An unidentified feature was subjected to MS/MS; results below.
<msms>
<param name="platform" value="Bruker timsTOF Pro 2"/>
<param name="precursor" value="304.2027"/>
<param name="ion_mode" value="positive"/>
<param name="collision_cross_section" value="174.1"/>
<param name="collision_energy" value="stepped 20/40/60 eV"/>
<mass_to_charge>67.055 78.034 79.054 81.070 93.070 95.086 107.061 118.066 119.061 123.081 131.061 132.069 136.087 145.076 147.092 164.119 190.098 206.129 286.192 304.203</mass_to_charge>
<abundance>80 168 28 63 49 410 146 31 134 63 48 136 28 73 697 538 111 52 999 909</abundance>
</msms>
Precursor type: [M+H]+
Which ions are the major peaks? 286.192 C17H24N3O+, 164.119 C9H14N3+, 147.092 C9H11N2+, 95.086 C7H11+, 78.034 C5H4N+
Give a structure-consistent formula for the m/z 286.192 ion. C17H24N3O+
Which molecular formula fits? C17H25N3O2
Output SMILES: O=C(CC1(O)CCCCC1)NC1CCN(c2ccccn2)C1
